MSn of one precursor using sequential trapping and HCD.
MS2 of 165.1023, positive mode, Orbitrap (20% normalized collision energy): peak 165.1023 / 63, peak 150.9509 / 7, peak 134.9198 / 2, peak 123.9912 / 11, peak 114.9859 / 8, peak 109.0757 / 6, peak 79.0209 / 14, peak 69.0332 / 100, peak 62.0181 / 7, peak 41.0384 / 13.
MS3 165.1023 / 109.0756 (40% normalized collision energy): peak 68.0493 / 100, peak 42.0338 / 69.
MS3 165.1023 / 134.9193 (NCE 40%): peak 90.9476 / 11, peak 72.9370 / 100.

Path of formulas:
C9H13N2O+, minus C3H4O gives C6H9N2+
{"adduct": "[M+H-H2O]+", "formula": "C9H14N2O2", "smiles": "Cc1cc(C)n(CC(C)C(=O)O)n1"}
